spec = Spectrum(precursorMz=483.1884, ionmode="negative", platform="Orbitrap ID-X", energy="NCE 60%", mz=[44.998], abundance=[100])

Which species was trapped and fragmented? [M+HCOO]-
Q: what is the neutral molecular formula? C19H22F4N8
Contained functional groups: piperidine, pyrimidine, trifluoromethyl, aryl fluoride
Elucidated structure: CCc1ncnc(N(C)CC2CCN(c3ccc4nnc(C(F)(F)F)n4n3)CC2)c1F
